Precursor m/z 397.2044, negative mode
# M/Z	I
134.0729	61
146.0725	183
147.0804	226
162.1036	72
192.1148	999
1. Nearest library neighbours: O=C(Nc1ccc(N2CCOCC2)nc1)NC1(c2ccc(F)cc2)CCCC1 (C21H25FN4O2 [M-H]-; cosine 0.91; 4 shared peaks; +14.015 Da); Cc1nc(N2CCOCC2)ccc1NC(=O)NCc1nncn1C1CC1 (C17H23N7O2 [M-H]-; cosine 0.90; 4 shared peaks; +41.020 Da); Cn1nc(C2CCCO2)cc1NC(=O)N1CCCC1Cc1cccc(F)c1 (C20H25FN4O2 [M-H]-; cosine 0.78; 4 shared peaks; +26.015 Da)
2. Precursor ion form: [M-H]-
3. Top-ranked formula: C22H27FN4O2
4. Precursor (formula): C22H26FN4O2-
5. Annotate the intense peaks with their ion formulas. 192.1148 C10H14N3O-, 162.1036 C9H12N3-, 146.0725 C8H8N3-
6. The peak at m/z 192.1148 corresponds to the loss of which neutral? C12H12FNO
7. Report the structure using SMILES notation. Fc1ccc(C2(NC(=O)Nc3ccc(N4CCOCC4)nc3C)CCCC2)cc1
8. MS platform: Bruker timsTOF Pro 2
9. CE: 40 eV
10. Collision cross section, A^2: 208.1
